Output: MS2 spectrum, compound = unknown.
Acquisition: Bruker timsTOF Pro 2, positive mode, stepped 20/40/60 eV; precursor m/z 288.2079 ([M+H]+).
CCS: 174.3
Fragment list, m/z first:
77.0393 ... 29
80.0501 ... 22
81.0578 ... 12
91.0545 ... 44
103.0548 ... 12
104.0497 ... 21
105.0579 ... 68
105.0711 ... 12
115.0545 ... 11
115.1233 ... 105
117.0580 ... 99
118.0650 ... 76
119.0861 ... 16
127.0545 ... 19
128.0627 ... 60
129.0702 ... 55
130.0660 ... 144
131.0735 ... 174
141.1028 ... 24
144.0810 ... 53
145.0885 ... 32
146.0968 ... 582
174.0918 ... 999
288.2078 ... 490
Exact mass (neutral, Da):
287.1998
Precursor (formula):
C17H26N3O+
MS2 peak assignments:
174.0918 C11H12NO+, 146.0968 C10H12N+, 131.0735 C9H9N+
Deduce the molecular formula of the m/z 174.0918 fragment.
C11H12NO+
What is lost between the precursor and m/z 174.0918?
C6H14N2
Based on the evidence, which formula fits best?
C17H25N3O
In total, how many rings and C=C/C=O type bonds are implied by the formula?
7
Functional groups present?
amide, tertiary amine, pyrrolidine
Give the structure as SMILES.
CN1CCC(CNC(=O)c2cc(C3CC3)[nH]c2C2CC2)C1
